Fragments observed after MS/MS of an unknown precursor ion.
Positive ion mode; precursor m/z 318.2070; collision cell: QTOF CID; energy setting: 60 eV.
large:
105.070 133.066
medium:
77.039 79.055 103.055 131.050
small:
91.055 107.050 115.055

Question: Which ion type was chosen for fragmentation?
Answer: [M+H]+
Question: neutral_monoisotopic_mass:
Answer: 317.1991
Question: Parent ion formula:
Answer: C19H28NO3+
Question: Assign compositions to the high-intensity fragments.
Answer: 133.066 C9H9O+; 105.070 C8H9+; 103.055 C8H7+
Question: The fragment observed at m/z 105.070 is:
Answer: C8H9+
Question: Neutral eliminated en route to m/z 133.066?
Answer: C10H19NO2
Question: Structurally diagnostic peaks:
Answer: 91.055 = benzyl/tropylium, 77.039 = phenyl
Question: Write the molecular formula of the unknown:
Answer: C19H27NO3
Question: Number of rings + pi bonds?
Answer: 7
Question: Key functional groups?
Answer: amide, benzene ring
Question: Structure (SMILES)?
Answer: CC(C)N(C(=O)CC1CCOc2ccccc21)C1CCOCC1
